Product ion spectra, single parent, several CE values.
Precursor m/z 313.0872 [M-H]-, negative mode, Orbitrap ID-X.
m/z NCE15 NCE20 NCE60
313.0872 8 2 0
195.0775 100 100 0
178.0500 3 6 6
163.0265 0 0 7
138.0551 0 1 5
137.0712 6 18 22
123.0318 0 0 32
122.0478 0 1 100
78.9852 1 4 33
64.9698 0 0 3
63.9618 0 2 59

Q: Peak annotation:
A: 195.0775 C9H11N2O3-, 137.0712 C7H9N2O-, 123.0318 C6H5NO2-, 78.9852 CH3O2S-, 63.9618 O2S-
Q: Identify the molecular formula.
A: C13H18N2O5S
Q: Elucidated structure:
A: COc1cn(CC(=O)NC2CCS(=O)(=O)C2)c(C)cc1=O
